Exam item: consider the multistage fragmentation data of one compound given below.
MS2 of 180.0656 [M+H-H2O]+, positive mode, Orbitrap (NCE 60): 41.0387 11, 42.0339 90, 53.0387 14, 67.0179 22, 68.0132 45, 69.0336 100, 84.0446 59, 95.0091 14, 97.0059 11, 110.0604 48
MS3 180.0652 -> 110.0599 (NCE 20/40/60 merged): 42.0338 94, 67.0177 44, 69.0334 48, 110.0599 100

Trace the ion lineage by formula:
C9H10NO3+ -(C3H2O2)-> C6H8NO+
- Which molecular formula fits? C9H11NO4
- Please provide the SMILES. c1(=O)cc(O)cc(C)n1C(C)C(=O)O
